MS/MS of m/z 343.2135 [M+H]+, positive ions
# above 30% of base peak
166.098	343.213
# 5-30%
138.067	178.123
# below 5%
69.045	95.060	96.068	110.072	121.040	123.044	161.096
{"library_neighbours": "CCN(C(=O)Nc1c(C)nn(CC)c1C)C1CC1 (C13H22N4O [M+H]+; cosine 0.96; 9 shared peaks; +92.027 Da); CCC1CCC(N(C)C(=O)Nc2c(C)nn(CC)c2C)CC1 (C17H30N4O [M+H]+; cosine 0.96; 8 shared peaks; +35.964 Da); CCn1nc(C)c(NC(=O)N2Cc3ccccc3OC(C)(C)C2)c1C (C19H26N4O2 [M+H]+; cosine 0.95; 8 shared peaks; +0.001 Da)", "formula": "C19H26N4O2", "smiles": "CCn1nc(C)c(NC(=O)N2CCC(c3ccc(OC)cc3)C2)c1C", "instrument": "Bruker timsTOF Pro 2", "collision_energy": "20/40/60 eV combined", "ccs": "195.4"}
